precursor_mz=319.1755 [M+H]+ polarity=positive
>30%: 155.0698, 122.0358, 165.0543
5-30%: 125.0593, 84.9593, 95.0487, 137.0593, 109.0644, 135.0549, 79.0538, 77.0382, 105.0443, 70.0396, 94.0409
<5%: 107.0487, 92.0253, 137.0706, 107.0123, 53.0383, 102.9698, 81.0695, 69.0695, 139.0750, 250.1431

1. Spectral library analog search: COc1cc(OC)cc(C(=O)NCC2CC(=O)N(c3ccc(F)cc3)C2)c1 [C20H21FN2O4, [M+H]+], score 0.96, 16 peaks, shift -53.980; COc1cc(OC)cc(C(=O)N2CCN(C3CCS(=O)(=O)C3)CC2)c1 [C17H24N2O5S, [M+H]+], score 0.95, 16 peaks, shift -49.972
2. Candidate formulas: C11H23ClN8O (-0.4 ppm), C16H30O2S2 (-1.6 ppm), C9H19FN10O2 (+1.8 ppm), C16H22N4O3 (-3.0 ppm); 13 CHNOPSFCl formulas within 5 ppm
3. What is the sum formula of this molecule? C16H22N4O3
4. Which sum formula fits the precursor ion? C16H23N4O3+
5. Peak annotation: 165.0543 C9H9O3+; 125.0593 C7H9O2+; 95.0487 C6H7O+
6. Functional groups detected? amide; methoxy; benzene ring
7. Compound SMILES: COc1cc(OC)cc(C(=O)NC(Cn2nccn2)C(C)C)c1
8. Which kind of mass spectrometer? Orbitrap ID-X
9. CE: NCE 60
